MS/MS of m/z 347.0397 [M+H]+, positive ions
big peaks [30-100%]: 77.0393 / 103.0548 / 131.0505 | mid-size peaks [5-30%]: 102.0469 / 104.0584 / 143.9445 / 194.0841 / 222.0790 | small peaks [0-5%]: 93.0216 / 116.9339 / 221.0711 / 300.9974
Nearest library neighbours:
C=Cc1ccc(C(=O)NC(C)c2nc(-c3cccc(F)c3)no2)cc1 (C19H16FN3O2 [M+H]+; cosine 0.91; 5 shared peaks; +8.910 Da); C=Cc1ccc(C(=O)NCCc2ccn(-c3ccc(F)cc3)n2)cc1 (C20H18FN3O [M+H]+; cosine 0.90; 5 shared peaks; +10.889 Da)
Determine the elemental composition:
C16H15BrN2O2
Structure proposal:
C=Cc1ccc(C(=O)Nc2cn(CC)cc(Br)c2=O)cc1
Instrument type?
Bruker timsTOF Pro 2
CE:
60 eV
Collision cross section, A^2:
175.0
